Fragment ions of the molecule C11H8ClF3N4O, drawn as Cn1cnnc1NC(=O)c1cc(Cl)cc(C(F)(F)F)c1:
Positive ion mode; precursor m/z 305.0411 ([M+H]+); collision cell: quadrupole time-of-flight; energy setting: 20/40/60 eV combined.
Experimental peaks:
(178.988,100) = C7H3ClF3+,(305.042,92) = C11H9ClF3N4O+,(206.983,92) = C8H3ClF3O+,(144.019,9),(287.032,6) = C11H7ClF3N4+,(100.051,2),(143.011,2)
